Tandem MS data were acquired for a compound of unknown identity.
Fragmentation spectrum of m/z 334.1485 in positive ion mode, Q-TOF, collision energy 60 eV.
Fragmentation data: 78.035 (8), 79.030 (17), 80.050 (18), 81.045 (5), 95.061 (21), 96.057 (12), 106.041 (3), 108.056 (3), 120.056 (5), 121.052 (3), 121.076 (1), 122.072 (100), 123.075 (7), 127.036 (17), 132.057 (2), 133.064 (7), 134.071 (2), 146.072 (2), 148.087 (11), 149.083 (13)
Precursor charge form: [M+H]+
Formula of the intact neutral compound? C16H17F2N5O
Compound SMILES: O=C(NCc1cc(F)ccc1F)N1CCN(c2ncccn2)CC1
